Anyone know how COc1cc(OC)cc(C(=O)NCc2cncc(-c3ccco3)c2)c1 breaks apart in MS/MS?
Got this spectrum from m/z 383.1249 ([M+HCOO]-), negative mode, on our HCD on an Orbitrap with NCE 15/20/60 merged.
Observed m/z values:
HIGH	44.998, 337.119 [C19H17N2O4-]
MID	144.045 [C9H6NO-]
LOW	61.988, 307.071 [C17H11N2O4-]
